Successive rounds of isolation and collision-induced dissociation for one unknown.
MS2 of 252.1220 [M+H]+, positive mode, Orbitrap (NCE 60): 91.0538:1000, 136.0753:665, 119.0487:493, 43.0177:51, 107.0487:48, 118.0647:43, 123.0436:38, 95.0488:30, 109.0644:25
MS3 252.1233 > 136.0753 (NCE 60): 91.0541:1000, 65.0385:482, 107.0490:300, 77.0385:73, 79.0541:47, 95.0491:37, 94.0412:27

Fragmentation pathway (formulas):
C13H18NO4+ -(C5H8O3)-> C8H10NO+
1. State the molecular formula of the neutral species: C13H17NO4
2. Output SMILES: CCOC(=O)C(Cc1ccc(O)cc1)NC(C)=O
